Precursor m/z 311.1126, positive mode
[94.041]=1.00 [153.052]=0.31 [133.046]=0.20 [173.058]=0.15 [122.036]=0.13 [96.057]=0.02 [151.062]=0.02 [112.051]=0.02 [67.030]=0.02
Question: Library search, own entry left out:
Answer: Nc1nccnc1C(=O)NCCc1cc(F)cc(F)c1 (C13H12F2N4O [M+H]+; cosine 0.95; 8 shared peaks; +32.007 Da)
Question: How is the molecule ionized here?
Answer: [M+H]+
Question: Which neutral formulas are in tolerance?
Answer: C14H13F3N4O (+3.8 ppm), C15H22Cl2F2 (-4.3 ppm), C10H18F4O6 (+4.4 ppm), C8H16ClFN8O2 (-5.0 ppm), C9H19F4N2O3P (-5.2 ppm); 47 CHNOPSFCl formulas within 10 ppm
Question: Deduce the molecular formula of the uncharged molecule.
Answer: C14H13F3N4O
Question: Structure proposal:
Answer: N(CCc1ccc(C(F)(F)F)cc1)C(=O)c1nccnc1N
Question: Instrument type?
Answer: Bruker timsTOF Pro 2
Question: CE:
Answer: 40 eV
Question: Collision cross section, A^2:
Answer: 165.8
